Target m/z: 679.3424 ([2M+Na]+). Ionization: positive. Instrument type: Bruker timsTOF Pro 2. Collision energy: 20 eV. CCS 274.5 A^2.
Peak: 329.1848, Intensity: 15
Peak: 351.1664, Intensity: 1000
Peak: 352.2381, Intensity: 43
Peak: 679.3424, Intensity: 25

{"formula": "C15H20N8O"}
